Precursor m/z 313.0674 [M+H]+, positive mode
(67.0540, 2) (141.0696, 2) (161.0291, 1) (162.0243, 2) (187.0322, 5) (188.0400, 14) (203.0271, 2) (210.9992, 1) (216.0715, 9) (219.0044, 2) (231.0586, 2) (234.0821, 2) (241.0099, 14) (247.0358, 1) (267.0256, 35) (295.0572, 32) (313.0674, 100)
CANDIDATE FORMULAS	C13H16N2O3S2 (-0.4 ppm), C11H16ClF2N2O2P (-1.5 ppm), C8H17ClN6OS2 (+2.4 ppm), C14H9FN6S (+2.5 ppm); 37 CHNOPSFCl formulas within 5 ppm
FORMULA	C13H16N2O3S2
NEUTRAL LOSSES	H2O (water) to 295.0572
SMILES	CS(=O)(=O)c1cccc2sc(N3CCCC(O)C3)nc12
INSTRUMENT	Orbitrap ID-X
COLLISION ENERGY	merged NCE 20/45/60
